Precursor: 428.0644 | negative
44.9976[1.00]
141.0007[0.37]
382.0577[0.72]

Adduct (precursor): [M+HCOO]-
State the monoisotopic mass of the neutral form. 383.0661
Give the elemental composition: C17H18FNO4S2
Q: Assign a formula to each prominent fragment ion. 382.0577 C17H17FNO4S2-
Which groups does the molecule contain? sulfone, sulfonamide, benzene ring, pyrrolidine, aryl fluoride
Translate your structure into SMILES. O=S(=O)(c1ccccc1)C1CCN(S(=O)(=O)Cc2cccc(F)c2)C1
Which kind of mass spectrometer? Orbitrap ID-X
CE: 20% (normalized)
